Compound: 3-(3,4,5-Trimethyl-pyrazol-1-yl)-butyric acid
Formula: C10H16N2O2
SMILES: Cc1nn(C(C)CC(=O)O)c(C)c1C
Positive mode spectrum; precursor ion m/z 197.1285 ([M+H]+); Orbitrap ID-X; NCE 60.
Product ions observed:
+++, above 30% of base peak: 111.0913 | ++, 5-30%: 41.0384, 42.0337, 43.0177, 45.0333, 55.0540, 69.0331, 70.0648, 86.0032, 137.1070 | +, below 5%: 81.0569, 97.0757
